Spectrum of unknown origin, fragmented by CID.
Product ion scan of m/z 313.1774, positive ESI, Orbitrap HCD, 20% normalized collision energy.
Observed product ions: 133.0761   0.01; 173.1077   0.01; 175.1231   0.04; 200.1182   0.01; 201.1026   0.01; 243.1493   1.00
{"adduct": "[M+H]+", "neutral_mass": "312.1699", "fragments": "243.1493 C15H19N2O+; 175.1231 C11H15N2+", "formula": "C16H20N6O", "smiles": "CC(C)n1ccc2c(NC(=O)CCCn3cnnn3)cccc21"}
